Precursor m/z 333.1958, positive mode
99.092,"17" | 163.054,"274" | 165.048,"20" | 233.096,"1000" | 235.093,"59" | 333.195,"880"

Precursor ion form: [M+H]+. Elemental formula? C14H28N4O3S. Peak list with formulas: 233.096 C9H17N2O3S+. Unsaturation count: 3. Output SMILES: C1CN(C)CCN1S(=O)(=O)N1CCC(N2CCOCC2)CC1. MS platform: Bruker timsTOF Pro 2. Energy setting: 20 eV. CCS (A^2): 173.0.
